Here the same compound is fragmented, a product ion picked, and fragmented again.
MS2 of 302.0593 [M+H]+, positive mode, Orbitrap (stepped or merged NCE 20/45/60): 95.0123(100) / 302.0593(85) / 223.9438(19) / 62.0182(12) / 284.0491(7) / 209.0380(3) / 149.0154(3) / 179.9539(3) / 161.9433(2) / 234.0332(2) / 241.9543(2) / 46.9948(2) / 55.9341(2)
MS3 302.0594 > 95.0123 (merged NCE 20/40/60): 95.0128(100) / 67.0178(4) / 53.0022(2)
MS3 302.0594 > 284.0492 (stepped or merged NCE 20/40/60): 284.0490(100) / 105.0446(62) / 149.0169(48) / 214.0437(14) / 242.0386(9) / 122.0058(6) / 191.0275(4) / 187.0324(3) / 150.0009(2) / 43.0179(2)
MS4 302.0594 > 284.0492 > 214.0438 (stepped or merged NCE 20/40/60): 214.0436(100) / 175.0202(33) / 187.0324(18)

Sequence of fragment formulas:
C14H12N3O3S+ -(C9H9N3OS)-> C5H3O2+
C14H12N3O3S+ -(H2O)-> C14H10N3O2S+ -(C3H2O2)-> C11H8N3S+
Best-fit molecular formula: C14H11N3O3S
What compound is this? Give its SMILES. CC(=O)Nc1ccc2nc(NC(=O)c3ccco3)sc2c1
